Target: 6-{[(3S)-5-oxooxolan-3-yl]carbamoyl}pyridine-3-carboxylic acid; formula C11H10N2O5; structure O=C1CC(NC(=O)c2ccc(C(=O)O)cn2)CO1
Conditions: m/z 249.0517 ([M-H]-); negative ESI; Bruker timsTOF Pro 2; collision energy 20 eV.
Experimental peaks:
medium, 5-30%: 121.040 / 249.051. tall, above 30% of base peak: 145.041 / 161.072 / 205.062.
Collision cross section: 173.2
